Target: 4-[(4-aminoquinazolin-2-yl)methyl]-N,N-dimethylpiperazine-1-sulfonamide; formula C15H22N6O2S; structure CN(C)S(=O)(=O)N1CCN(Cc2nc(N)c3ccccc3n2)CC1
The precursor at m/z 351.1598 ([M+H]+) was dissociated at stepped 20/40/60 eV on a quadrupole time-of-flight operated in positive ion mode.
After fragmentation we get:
HIGH (30-100%): 351.161 [C15H23N6O2S+] 199.098 [C11H11N4+] 306.103 [C13H16N5O2S+] 159.079
MID (5-30%): 172.087 [C10H10N3+] 158.072 [C9H8N3+] 242.141 [C13H16N5+] 160.087 [C9H10N3+] 119.061 129.045 [C8H5N2+] 146.072 [C8H8N3+]
